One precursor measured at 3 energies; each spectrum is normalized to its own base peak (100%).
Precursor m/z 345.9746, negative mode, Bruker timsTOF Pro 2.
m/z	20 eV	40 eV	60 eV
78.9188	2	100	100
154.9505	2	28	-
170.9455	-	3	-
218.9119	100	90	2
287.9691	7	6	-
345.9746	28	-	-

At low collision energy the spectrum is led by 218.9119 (C6H4BrO2S-); at high energy, 78.9188 (Br-) takes over.
1. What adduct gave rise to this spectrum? [M-H]-
2. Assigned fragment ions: 218.9119 C6H4BrO2S-; 154.9505 C6H4Br-; 78.9188 Br-
3. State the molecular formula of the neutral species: C12H14BrNO4S
4. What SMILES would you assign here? c1c(Br)cccc1S(=O)(=O)N(CC(=O)O)CC1CC1
